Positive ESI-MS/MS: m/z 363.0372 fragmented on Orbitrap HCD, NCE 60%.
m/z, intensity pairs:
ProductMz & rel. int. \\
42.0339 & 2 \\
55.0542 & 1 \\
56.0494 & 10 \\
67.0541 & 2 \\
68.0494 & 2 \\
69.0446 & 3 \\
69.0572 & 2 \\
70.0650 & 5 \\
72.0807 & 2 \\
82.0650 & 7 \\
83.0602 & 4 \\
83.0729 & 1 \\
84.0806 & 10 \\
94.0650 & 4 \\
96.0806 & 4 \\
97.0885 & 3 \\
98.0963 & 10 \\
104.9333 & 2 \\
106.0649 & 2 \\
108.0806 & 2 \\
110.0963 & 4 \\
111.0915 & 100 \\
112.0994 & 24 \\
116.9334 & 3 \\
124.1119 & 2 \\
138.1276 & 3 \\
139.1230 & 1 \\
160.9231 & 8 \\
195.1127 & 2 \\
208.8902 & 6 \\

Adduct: [M+H]+
Diagnostic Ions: 70.0650 = pyrrolinium (proline/pyrrolidine immonium)
Formula: C13H19BrN2O3S
Groups: tertiary amine; sulfonamide; pyrrolidine; furan; aryl bromide
Smiles: CC1CC(N2CCCC2)CN1S(=O)(=O)c1occc1Br
